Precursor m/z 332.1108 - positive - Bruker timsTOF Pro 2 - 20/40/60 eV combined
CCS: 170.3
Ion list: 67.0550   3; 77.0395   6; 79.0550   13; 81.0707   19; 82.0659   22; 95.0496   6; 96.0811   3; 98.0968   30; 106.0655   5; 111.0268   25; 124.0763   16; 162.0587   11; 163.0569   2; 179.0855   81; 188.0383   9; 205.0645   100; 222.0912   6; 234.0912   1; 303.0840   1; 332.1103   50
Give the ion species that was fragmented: [M+H]+
Exact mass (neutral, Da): 331.1024
Annotated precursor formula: C13H22N3O3S2+
Give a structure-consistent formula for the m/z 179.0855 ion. C6H15N2O2S+
Determine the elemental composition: C13H21N3O3S2
What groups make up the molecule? sulfonamide; urea; piperidine; thiophene
Q: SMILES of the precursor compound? NS(=O)(=O)CC1CCN(C(=O)NCCc2cccs2)CC1
